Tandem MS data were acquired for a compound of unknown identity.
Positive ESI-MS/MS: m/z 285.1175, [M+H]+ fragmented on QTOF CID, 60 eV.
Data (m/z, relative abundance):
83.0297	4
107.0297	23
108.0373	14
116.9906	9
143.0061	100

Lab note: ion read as [M+H]+, so M = 285.1175 - 1.0073 = 284.1102 Da.
Of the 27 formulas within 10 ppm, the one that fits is C14H18ClFN2O (+3.7 ppm, RDBE 6).
Sub-formulas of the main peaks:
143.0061 C7H5ClF+, loss of C7H14N2O
108.0373 C7H5F+, loss of C7H14ClN2O
107.0297 C7H4F+, loss of C7H15ClN2O
Substructure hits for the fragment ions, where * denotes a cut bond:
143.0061 *Cc1ccc(Cl)cc1F
108.0373 *Cc1ccc(*)cc1F
107.0297 *Cc1ccc(*)cc1F
The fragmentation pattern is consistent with c1cc(CN2CCCC(CC(N)=O)C2)c(F)cc1Cl, formula C14H18ClFN2O.
